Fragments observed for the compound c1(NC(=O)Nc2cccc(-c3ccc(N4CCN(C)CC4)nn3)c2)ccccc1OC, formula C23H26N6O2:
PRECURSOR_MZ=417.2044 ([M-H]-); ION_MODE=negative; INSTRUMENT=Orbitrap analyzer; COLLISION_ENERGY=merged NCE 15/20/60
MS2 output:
# Product m/z  Abundance
107.037  1.00
268.155  0.79
122.060  0.74
200.082  0.19
67.030  0.15
